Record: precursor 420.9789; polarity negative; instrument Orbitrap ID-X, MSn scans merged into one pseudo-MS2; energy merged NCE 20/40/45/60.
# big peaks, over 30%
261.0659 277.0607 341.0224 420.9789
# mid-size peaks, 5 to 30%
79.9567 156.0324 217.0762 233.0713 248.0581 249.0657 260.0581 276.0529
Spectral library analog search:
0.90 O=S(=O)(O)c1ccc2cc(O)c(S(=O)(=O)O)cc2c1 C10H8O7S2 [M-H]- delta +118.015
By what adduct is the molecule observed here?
[M-H]-
Formulas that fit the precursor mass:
C20H8ClFN4S2 (-0.3 ppm), C12H12ClN4O7PS (+2.1 ppm), C9H11ClF4O12 (-3.2 ppm), C12H6F3N4O8P (-3.2 ppm), C16H10N2O8S2 (-4.0 ppm); 144 CHNOPSFCl formulas within 5 ppm
State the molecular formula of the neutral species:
C16H10N2O8S2
Main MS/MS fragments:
341.0224 C16H9N2O5S-, 261.0659 C16H9N2O2-, 260.0581 C16H8N2O2-, 233.0713 C15H9N2O-, 217.0762 C15H9N2-, 156.0324 C9H4N2O-, 79.9567 O3S-
Assigned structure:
O=C1C(c2[nH]c3ccc(S(=O)(=O)O)cc3c2O)=Nc2ccc(S(=O)(=O)O)cc21
Compound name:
Indigotindisulfonic acid
